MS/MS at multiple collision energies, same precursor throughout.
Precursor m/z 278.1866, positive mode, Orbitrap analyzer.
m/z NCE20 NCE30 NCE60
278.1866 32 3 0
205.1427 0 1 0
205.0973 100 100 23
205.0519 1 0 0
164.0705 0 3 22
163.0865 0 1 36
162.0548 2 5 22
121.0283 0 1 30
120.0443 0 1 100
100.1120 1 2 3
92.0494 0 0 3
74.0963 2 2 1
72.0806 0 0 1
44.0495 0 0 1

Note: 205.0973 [C11H13N2O2+] is the top peak at low CE, replaced by 120.0443 [C7H6NO+] once the energy is high.
adduct: [M+H]+
fragments: 205.0973 C11H13N2O2+; 164.0705 C9H10NO2+; 163.0865 C9H11N2O+; 162.0548 C9H8NO2+; 120.0443 C7H6NO+
formula: C15H23N3O2
class: Benzene and substituted derivatives / Benzoic acids and derivatives
name: N-Acetylprocainamide
smiles: CCN(CC)CCNC(=O)c1ccc(NC(C)=O)cc1
